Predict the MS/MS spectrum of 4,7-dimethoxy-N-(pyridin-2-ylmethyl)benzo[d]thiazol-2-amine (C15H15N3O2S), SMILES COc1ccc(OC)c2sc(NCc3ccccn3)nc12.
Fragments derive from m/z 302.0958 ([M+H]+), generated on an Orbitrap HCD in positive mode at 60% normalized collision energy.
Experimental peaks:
#m/z	relative abundance (%)
93.0573	32
107.0603	27
110.0600	74
181.0431	87
195.0224	100
209.0381	42
255.0224	53
272.0492	69
